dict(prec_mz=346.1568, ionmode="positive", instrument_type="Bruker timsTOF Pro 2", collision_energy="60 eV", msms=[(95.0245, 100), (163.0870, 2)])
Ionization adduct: [M+H]+. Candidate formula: C18H20FN3O3. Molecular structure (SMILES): c1(F)ccc(CC(NC(=O)c2ccn(C3CCCC3)n2)C(=O)O)cc1.
